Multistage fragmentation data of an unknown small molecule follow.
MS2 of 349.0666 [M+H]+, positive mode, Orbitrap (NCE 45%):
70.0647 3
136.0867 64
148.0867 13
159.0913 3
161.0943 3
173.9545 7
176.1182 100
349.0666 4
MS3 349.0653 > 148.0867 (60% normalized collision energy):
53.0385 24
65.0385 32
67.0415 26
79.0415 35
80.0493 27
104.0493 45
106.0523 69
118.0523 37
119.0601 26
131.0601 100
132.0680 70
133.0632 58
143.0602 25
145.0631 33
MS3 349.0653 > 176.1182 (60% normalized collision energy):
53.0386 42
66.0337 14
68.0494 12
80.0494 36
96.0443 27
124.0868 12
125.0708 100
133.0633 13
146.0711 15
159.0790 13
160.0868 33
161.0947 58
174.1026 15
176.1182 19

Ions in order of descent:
C15H18BrN4O+ -(C7H8BrNO)-> C8H10N3+
C15H18BrN4O+ -(C5H4BrNO)-> C10H14N3+
{"formula": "C15H17BrN4O", "smiles": "CCc1cnc(N2CCC(Oc3ccncc3Br)C2)nc1"}
